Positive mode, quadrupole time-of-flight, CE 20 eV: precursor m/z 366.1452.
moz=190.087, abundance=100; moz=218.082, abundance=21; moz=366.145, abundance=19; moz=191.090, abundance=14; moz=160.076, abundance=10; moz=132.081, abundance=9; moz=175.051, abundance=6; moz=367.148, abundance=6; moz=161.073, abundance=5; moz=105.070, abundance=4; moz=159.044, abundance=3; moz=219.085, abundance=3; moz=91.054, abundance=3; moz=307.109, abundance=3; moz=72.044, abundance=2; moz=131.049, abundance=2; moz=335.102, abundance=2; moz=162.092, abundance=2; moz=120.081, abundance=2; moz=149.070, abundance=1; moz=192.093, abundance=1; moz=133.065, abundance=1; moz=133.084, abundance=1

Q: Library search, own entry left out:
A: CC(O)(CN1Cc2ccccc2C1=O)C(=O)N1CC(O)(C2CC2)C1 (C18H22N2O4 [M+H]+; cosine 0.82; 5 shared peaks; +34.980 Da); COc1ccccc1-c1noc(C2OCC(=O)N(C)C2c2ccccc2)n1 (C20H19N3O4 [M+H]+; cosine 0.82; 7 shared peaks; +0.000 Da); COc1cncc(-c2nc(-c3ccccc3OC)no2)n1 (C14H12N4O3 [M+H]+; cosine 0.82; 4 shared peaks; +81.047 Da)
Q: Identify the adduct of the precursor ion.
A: [M+H]+
Q: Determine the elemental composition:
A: C20H19N3O4
Q: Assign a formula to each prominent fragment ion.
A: 190.087 C11H12NO2+, 160.076 C10H10NO+, 132.081 C9H10N+
Q: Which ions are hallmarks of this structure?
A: 91.054 = benzyl/tropylium
Q: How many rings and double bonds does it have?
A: 13
Q: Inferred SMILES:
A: COc1cccc(-c2noc(C3OCC(=O)N(C)C3c3ccccc3)n2)c1
